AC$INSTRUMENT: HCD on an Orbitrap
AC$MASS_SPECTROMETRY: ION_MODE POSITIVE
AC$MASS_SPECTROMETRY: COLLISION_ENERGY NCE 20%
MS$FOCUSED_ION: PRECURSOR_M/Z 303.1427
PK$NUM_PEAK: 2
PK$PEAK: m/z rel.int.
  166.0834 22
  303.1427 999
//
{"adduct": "[M+H]+", "neutral_mass": "302.1354", "formula": "C13H17F3N4O", "rdbe": "6", "smiles": "O=C(C1CCc2nncn2C1)N1CCC(C(F)(F)F)CC1"}
